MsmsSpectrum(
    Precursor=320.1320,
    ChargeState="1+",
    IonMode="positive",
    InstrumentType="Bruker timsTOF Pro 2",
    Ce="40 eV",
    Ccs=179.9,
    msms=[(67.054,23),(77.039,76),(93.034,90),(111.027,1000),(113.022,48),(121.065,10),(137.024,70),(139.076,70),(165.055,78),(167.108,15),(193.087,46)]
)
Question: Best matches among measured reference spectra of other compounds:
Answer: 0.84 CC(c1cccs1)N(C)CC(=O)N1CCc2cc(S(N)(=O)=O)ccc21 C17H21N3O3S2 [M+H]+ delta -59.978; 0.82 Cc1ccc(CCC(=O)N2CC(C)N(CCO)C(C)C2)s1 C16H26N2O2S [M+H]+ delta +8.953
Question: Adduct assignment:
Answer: [M+H]+
Question: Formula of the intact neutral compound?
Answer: C17H21NO3S
Question: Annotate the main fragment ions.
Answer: 193.087 C11H13O3+, 165.055 C9H9O3+, 139.076 C8H11O2+, 111.027 C6H7S+, 77.039 C6H5+
Question: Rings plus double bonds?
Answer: 8
Question: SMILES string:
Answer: CCOc1ccc(C(=O)NC(C)c2cccs2)cc1OCC
